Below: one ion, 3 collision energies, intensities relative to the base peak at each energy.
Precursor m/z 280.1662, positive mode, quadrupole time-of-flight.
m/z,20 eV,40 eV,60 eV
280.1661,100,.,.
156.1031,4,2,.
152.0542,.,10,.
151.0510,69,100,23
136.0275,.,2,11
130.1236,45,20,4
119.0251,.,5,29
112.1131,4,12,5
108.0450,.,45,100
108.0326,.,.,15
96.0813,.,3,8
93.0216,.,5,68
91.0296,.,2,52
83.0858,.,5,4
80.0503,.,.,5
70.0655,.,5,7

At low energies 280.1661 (C14H22N3O3+) dominates the spectrum; 108.0450 (C6H6NO+) does so at high energies.
{"adduct": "[M+H]+", "formula": "C14H21N3O3", "smiles": "COc1cccc(NC(=O)N2CCC(C)(CO)CC2)n1"}
